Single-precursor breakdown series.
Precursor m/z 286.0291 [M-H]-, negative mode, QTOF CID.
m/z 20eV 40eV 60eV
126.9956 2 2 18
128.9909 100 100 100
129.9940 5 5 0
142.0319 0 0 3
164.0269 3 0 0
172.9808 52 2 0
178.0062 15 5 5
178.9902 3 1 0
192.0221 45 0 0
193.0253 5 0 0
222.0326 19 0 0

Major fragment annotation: 222.0326 C11H9ClNO2-; 192.0221 C10H7ClNO-; 178.0062 C9H5ClNO-; 128.9909 C6H3ClF-
What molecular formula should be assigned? C12H11ClFNO4
Structure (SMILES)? Fc1ccc(Cl)cc1C(=O)N1CCOCC1C(=O)O
Proper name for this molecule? 4-(5-chloro-2-fluorobenzoyl)morpholine-3-carboxylic acid
